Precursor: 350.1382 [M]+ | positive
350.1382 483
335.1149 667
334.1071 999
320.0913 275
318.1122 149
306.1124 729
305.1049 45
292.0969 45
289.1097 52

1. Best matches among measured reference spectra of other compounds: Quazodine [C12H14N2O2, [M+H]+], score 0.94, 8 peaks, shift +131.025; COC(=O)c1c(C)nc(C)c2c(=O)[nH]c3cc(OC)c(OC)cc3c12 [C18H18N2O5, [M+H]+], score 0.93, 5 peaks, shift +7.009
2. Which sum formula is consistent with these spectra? C21H20NO4+
3. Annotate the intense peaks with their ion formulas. 335.1149 C20H17NO4+, 334.1071 C20H16NO4+, 320.0913 C19H14NO4+, 318.1122 C20H16NO3+, 306.1124 C19H16NO3+
4. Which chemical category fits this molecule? Alkaloids and derivatives > Protoberberine alkaloids and derivatives
5. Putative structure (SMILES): COc1ccc2c(C)c3[n+](cc2c1OC)CCc1cc2c(cc1-3)OCO2
6. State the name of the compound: 13-Methylberberine
7. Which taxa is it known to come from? Corydalis solida
8. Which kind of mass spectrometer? Orbitrap ID-X
9. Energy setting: NCE 45
